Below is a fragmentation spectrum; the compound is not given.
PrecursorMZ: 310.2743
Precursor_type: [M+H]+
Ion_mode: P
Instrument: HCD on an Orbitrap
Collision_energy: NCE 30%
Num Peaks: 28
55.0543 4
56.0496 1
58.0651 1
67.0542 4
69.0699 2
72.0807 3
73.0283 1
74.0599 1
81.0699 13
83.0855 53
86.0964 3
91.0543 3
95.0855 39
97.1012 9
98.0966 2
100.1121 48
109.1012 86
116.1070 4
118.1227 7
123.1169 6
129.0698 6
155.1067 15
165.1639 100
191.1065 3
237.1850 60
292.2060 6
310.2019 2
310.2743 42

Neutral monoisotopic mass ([M+H]+): 310.2743 - 1.0073 = 309.2670 Da
The 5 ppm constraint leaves C19H35NO2 alone (+0.8 ppm, RDBE 3).
Sub-formulas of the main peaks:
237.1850 C15H25O2+, loss of diethylamine (C4H11N)
165.1639 C12H21+, loss of C7H15NO2
109.1012 C8H13+, loss of C11H23NO2
100.1121 C6H14N+, loss of C13H22O2
83.0855 C6H11+, loss of C13H25NO2
The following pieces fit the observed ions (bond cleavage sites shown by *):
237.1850 *CCOC(=O)C1(C2CCCCC2)CCCCC1
165.1639 *C1(C2CCCCC2)CCCCC1
100.1121 *CCN(CC)CC
83.0855 *C1CCCCC1
The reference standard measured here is dicyclomine, C19H35NO2, C1CCCC(C2(C(=O)OCCN(CC)CC)CCCCC2)C1.
What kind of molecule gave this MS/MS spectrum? Organic acids and derivatives > Carboxylic acids and derivatives > Carboxylic acid derivatives
